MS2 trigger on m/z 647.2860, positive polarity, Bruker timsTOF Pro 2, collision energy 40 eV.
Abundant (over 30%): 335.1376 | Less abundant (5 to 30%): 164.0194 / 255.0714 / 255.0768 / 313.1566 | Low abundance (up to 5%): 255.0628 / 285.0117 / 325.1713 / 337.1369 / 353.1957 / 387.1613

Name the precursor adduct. [2M+Na]+. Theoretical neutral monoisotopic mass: 312.1474. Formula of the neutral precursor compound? C18H20N2O3. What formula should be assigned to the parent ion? C36H40N4NaO6+. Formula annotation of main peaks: 335.1376 C18H20N2NaO3+, 255.0768 C14H11N2O3+. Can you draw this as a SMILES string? COc1cccc(-c2nc(C(=O)OC3(C4CC4)CC3)c(C)[nH]2)c1.
